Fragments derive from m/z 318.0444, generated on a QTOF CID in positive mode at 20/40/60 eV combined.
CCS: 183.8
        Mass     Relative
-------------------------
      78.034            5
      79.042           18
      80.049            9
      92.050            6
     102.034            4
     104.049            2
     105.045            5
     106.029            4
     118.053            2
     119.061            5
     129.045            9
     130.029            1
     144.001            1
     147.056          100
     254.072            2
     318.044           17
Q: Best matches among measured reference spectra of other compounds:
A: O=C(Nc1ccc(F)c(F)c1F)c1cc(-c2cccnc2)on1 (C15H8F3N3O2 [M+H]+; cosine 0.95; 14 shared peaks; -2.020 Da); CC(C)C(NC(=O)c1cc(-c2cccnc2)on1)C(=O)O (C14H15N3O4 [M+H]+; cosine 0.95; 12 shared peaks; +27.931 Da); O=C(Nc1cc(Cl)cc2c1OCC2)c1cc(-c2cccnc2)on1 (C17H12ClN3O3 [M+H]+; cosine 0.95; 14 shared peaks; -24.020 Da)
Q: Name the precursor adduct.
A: [M+H]+
Q: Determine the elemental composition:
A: C15H9ClFN3O2
Q: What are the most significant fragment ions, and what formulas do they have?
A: 147.056 C8H7N2O+; 80.049 C5H6N+; 79.042 C5H5N+
Q: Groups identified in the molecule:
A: amide; benzene ring; pyridine; aryl fluoride; aryl chloride
Q: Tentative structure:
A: c1(-c2cccnc2)cc(C(=O)Nc2ccc(F)c(Cl)c2)no1
